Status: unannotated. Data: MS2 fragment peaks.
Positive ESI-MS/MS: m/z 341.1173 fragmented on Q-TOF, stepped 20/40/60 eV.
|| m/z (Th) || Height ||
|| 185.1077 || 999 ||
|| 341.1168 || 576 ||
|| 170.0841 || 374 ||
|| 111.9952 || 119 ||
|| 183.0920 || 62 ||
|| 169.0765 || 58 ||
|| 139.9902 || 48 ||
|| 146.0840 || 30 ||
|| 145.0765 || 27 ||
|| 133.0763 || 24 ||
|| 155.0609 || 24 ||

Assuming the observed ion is [M+H]+, M is 341.1173 - 1.0073 = 340.1100 Da.
formula_candidates=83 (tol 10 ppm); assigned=C18H17ClN4O; error=+2.7 ppm; rdbe=12
Candidate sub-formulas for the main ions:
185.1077 C12H13N2+, loss of C6H5ClN2O
183.0920 C12H11N2+, loss of C6H7ClN2O
170.0841 C11H10N2+, loss of C7H8ClN2O
169.0765 C11H9N2+, loss of C7H9ClN2O
146.0840 C9H10N2+, loss of C9H8ClN2O
139.9902 C6H3ClNO+, loss of C12H15N3
111.9952 C5H3ClN+, loss of C13H15N3O
Which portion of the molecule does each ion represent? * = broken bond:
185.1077 *CCCC(*)c1nc2cc(C)ccc2[nH]1
183.0920 *CCCC(*)c1nc2cc(C)ccc2[nH]1
170.0841 *CCC(*)c1nc2cc(C)ccc2[nH]1
169.0765 *CCC(*)c1nc2cc(C)ccc2[nH]1
Taken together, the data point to 2-[1-(5-chloropyridine-2-carbonyl)pyrrolidin-2-yl]-5-methyl-1H-1,3-benzodiazole (C18H17ClN4O; Cc1ccc2[nH]c(C3CCCN3C(=O)c3ccc(Cl)cn3)nc2c1).
